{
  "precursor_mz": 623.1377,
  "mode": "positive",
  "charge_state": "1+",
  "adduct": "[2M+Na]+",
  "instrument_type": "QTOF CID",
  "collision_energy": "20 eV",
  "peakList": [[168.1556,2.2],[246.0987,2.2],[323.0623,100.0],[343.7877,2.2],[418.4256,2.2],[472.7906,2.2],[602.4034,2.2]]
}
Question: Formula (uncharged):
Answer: C13H14F2N2O2S
Question: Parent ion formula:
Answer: C26H28F4N4NaO4S2+
